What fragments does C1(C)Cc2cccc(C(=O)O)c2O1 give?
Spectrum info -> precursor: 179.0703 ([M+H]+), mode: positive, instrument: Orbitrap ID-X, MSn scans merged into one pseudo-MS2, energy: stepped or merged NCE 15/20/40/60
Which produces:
51.0229:12 77.0385:18[C6H5+] 79.0541:17[C6H7+] 95.0490:14[C6H7O+] 105.0698:15[C8H9+] 133.0283:18[C8H5O2+] 151.0389:9[C8H7O3+] 161.0596:100[C10H9O2+]
